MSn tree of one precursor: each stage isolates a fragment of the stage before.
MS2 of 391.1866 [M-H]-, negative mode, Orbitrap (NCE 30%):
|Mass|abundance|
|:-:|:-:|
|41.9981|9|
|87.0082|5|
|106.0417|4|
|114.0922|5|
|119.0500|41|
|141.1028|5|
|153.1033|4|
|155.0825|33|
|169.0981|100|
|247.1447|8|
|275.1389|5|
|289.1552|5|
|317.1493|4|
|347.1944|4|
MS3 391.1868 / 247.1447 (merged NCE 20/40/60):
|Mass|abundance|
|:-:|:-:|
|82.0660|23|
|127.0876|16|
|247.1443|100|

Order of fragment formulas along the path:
C20H27N2O6-, minus C6H8O4 gives C14H19N2O2-
formula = C20H28N2O6
smiles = CCOC(=O)C1OC1C(=O)NC(CC(C)C)C(=O)NCCc1ccc(O)cc1
name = JPM-OEt
